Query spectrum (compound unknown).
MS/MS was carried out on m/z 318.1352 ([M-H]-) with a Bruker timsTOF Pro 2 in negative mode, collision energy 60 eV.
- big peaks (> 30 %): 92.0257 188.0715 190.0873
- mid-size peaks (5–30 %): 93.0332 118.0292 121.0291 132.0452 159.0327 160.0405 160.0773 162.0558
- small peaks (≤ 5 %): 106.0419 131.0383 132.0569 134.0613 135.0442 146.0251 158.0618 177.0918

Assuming [M-H]-, subtracting the adduct gives 318.1352 + 1.0073 = 319.1425 Da for the neutral.
Formula: C17H21NO5, +1.6 ppm, RDBE 8 (one of 37 candidates at 10 ppm).
What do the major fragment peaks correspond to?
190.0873 C11H12NO2-, loss of C6H8O3
188.0715 C11H10NO2-, loss of C6H10O3
162.0558 C9H8NO2-, loss of C8H12O3
160.0405 C9H6NO2-, loss of C8H14O3
121.0291 C7H5O2-, loss of C10H15NO3
93.0332 C6H5O-, loss of C11H15NO4
92.0257 C6H4O-, loss of C11H16NO4
Best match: O=C(O)C1CCCN1C(=O)c1cccc(OCC2CCCO2)c1 [C17H21NO5]
A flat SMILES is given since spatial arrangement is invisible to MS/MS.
